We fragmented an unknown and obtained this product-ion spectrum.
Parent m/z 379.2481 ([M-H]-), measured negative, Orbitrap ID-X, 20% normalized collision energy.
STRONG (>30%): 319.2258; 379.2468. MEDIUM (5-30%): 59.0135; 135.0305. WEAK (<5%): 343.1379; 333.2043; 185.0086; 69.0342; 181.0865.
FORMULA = C22H36O5
SMILES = CC(=O)OC1C(O)C(C)=C(CCC(C)CC(=O)O)C2(C)CCCC(C)(C)C12
